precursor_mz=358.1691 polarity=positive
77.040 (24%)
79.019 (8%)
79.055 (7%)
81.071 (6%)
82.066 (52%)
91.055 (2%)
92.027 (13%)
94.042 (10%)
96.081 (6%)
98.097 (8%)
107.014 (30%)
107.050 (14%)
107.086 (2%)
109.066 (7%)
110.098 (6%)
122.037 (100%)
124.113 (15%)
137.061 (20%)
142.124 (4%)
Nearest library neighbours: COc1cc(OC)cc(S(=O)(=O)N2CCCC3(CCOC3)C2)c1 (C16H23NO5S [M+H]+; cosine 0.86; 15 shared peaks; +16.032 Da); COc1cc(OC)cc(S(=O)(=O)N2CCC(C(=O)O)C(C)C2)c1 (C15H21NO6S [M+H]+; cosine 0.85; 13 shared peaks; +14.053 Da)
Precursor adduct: [M+H]+
Elemental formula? C17H27NO5S
Precursor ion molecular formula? C17H28NO5S+
Do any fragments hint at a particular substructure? 77.040 = phenyl
Identify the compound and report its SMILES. COCCC1CCCCN(S(=O)(=O)c2cc(OC)cc(OC)c2)C1
MS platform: Bruker timsTOF Pro 2
Collision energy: 60 eV
CCS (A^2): 178.3
